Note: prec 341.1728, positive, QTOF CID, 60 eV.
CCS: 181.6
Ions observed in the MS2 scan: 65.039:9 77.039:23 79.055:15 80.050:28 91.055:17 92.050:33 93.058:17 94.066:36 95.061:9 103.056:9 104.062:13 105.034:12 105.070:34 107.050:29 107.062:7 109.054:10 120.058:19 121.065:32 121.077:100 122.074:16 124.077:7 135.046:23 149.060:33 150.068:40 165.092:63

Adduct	[M+H]+
Neutral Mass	340.1648
Precursor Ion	C17H21N6O2+
Fragments	150.068 C7H8N3O+, 94.066 C6H8N+, 92.050 C6H6N+, 80.050 C5H6N+, 77.039 C6H5+
Diagnostic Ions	91.055 = benzyl/tropylium; 77.039 = phenyl
Formula	C17H20N6O2
Rdbe	11
Groups	methoxy; tertiary amine; benzene ring; pyrrolidine
Smiles	COC1CN(Cc2nc(Cc3ccccc3)no2)CC1c1c[nH]nn1
Name	3-benzyl-5-{[(3S,4S)-3-methoxy-4-(1H-1,2,3-triazol-4-yl)pyrrolidin-1-yl]methyl}-1,2,4-oxadiazole
